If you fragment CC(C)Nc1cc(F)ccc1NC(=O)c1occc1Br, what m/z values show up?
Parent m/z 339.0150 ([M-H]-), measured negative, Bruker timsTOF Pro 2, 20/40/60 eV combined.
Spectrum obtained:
strong (>30%): 78.9195 [Br-] 144.9292 [C4H2BrO-] 151.0313 [C7H4FN2O-] 193.0779 [C10H10FN2O-] 339.0145 [C14H13BrFN2O2-]
medium (5-30%): 150.0229 [C7H3FN2O-]
weak (<5%): 149.0519 [C8H6FN2-]
CCS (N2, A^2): 166.8
